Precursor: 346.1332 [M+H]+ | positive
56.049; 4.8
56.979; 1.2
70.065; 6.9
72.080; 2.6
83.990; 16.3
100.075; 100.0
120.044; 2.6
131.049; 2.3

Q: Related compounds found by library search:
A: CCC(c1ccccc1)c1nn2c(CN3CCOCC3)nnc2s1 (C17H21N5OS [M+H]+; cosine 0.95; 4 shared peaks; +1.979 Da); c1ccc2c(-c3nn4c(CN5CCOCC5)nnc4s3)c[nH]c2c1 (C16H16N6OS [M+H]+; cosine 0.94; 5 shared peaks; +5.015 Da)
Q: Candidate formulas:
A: C16H19N5O2S (-0.1 ppm), C14H13F2N9 (-0.8 ppm), C10H22Cl2FN7O (+3.6 ppm), C11H14F3N9O (-4.1 ppm); 32 CHNOPSFCl formulas within 5 ppm
Q: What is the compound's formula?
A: C16H19N5O2S
Q: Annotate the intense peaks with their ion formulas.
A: 100.075 C5H10NO+; 70.065 C4H8N+; 56.049 C3H6N+
Q: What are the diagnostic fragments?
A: 100.075 = methylene-morpholinium
Q: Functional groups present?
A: tertiary amine; benzene ring; morpholine
Q: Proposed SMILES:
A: CCOc1ccccc1-c1nn2c(CN3CCOCC3)nnc2s1
Q: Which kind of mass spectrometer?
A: Orbitrap ID-X
Q: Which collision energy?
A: NCE 60
